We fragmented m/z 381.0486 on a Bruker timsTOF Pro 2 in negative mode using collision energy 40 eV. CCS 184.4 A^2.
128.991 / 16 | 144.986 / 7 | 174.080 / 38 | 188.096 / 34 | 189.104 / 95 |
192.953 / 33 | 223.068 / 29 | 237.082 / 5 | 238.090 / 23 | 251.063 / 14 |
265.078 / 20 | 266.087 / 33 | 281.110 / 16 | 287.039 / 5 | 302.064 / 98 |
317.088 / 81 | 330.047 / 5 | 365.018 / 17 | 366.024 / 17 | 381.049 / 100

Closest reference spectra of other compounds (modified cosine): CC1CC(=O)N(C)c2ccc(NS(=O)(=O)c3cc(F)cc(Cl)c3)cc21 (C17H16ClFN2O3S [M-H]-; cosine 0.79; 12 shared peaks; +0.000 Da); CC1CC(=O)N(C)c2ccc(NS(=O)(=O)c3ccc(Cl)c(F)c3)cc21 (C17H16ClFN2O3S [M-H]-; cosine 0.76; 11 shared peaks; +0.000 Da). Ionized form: [M-H]-. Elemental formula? C17H16ClFN2O3S. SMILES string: CC1CC(=O)N(C)c2ccc(NS(=O)(=O)c3cc(F)ccc3Cl)cc21.
